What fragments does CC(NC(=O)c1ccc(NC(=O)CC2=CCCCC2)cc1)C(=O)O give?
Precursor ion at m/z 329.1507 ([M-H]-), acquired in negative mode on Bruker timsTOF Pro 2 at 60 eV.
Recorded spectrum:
163.0888 3; 161.0710 3; 148.0643 3; 146.0499 4; 132.0458 17
122.0613 7; 121.0665 3; 120.0830 3; 120.0456 3; 117.0451 2
93.0349 3; 92.0508 100
